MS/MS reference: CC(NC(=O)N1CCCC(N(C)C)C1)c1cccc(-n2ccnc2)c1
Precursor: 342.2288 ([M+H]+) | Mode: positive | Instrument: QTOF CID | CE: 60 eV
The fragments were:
171.093 1.00
84.081 0.83
144.069 0.65
214.098 0.58
156.069 0.21
144.083 0.11
170.073 0.10
169.077 0.09
82.065 0.09
115.054 0.07
130.065 0.06
117.070 0.06
143.072 0.05
106.028 0.03
104.063 0.03
170.086 0.03
CCS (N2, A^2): 178.3
